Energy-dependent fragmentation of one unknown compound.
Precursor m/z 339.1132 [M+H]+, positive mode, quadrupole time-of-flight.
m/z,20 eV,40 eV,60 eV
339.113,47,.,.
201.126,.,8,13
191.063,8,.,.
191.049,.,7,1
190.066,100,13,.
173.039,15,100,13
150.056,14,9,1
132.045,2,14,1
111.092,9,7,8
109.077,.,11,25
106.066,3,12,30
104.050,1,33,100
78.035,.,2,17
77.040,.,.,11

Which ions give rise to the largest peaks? 150.056 C8H8NO2+, 132.045 C8H6NO+, 109.077 C6H9N2+, 106.066 C7H8N+, 104.050 C7H6N+, 78.035 C5H4N+, 77.040 C6H5+. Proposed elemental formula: C14H18N4O4S. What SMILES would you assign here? CCn1cc(S(=O)(=O)NCCc2cccc(C(=O)O)n2)nc1C.
